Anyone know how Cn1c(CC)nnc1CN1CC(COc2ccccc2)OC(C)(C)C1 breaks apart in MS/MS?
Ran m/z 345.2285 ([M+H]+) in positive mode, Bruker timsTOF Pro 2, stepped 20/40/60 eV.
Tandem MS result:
84.0813 | 3.5
98.0608 | 11.4
98.0971 | 8.9
112.0874 | 2.6
140.1076 | 4.2
141.1150 | 2.5
234.1496 | 100.0
345.2291 | 38.8
